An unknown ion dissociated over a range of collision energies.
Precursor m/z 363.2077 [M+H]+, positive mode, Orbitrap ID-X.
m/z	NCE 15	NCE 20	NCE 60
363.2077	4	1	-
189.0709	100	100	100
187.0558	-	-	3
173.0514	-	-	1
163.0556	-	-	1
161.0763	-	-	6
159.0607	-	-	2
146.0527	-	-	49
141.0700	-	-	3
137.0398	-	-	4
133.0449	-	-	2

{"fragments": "189.0709 C12H10FO+, 146.0527 C10H7F+", "formula": "C20H27FN2O3", "smiles": "Cc1cc(F)ccc1-c1ccc(CNCC(C)(O)CN2CCOCC2)o1", "name": "1-({[5-(4-fluoro-2-methylphenyl)furan-2-yl]methyl}amino)-2-methyl-3-(morpholin-4-yl)propan-2-ol"}
